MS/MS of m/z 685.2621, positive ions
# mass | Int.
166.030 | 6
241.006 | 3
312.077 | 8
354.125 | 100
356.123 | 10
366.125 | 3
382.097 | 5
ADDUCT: [2M+Na]+
FORMULA: C17H21N3O2S
FRAGMENTS: 354.125 C17H21N3NaO2S+; 312.077 C14H15N3NaO2S+; 166.030 C6H9NNaOS+
GROUPS: amide; thioether; benzene ring; pyrrolidine; pyrimidine
NAME: 2-{[2-oxo-2-(pyrrolidin-1-yl)ethyl]sulfanyl}-3-(propan-2-yl)-3,4-dihydroquinazolin-4-one
SMILES: CC(C)n1c(SCC(=O)N2CCCC2)nc2ccccc2c1=O
INSTRUMENT: Bruker timsTOF Pro 2
COLLISION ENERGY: stepped 20/40/60 eV
CCS: 250.9
